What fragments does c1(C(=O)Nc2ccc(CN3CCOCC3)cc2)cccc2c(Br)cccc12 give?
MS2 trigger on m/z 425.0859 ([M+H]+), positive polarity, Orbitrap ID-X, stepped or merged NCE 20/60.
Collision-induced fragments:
[232.9590, 999]
[338.0173, 408]
[204.9637, 114]
[222.9742, 42]
[144.0559, 33]
[167.0802, 32]
